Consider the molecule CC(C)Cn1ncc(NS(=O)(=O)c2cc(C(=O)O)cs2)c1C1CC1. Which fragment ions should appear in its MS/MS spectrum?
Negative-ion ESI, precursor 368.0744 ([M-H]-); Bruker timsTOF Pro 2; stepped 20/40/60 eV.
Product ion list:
S (> 30 %) at m/z 242.0975.
M (5–30 %) at m/z 178.1350 80.9796 260.1221 368.0744 121.0639.
W (≤ 5 %) at m/z 122.0715.
